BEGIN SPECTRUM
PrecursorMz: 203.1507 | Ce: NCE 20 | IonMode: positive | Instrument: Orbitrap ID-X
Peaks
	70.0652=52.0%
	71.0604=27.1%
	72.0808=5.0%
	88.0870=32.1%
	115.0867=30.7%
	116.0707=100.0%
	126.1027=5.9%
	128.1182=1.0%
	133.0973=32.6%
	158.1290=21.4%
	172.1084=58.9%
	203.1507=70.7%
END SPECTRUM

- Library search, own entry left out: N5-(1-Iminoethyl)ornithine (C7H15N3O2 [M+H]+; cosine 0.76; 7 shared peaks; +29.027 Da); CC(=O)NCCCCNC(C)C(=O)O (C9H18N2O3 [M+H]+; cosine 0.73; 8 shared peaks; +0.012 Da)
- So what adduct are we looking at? [M+H]+
- Formula: C8H18N4O2
- Fragment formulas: 172.1084 C7H14N3O2+, 133.0973 C5H13N2O2+, 116.0707 C5H10NO2+, 88.0870 C3H10N3+, 70.0652 C4H8N+
- What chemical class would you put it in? Carboxylic acids and derivatives / Amino acids, peptides, and analogues
- Structure, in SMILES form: N(CCCC(N)C(=O)O)C(=NC)NC
- Molecule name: Symmetric dimethylarginine
